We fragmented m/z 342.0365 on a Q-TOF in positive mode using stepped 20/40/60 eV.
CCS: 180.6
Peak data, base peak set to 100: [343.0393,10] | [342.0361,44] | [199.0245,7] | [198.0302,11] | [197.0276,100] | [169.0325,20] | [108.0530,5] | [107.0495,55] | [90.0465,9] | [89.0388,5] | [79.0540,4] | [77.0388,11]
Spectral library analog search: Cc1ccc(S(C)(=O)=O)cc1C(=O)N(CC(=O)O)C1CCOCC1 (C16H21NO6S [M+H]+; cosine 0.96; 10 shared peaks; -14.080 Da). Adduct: [M+H]+. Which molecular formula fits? C15H13ClFNO3S. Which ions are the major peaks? 197.0276 C9H9O3S+; 90.0465 C7H6+; 89.0388 C7H5+; 77.0388 C6H5+. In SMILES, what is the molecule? Cc1ccc(S(C)(=O)=O)cc1C(=O)Nc1cccc(Cl)c1F.
